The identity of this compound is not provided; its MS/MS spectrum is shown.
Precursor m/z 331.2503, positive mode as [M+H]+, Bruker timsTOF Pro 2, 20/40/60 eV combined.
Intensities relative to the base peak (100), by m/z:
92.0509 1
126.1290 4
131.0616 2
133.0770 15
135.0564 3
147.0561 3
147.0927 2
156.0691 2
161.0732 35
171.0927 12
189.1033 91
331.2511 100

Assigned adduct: [M+H]+. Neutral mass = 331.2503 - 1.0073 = 330.2430 Da.
Considering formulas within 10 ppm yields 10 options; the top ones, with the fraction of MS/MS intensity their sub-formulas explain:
C19H30N4O +3.2 ppm, 100%
C9H28F2N10O +4.4 ppm, 62%
C12H27FN10 +7.9 ppm, 60%
The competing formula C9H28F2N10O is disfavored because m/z 161.0732, explained by C19H30N4O as C9H9N2O+, is not a subformula ion of it.
Formula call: C19H30N4O | +3.2 ppm | RDBE 7
With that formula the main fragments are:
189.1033 C11H13N2O+, loss of C8H18N2
171.0927 C11H11N2+, loss of C8H20N2O
161.0732 C9H9N2O+, loss of C10H22N2
133.0770 C8H9N2+, loss of C11H22N2O
126.1290 C8H16N+, loss of C11H15N3O
Assign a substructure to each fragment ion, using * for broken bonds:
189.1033 *C(=O)c1cccnc1N1CCCCC1
126.1290 *C1CCN(CCC)CC1
This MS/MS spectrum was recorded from CCCN1CCC(NC(=O)c2cccnc2N2CCCCC2)CC1, which has the formula C19H30N4O.
